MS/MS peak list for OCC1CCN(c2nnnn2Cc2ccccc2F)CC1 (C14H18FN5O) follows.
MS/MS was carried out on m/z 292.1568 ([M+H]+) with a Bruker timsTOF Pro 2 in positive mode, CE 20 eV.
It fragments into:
| m/z | rel. int. | ion |
|---|---|---|
| 109.045 | 999 | C7H6F+ |
| 123.092 | 35 |  |
| 141.103 | 316 |  |
| 149.051 | 33 |  |
| 235.126 | 24 |  |
| 249.140 | 71 |  |
| 274.147 | 45 | C14H17FN5+ |
| 292.157 | 982 | C14H19FN5O+ |
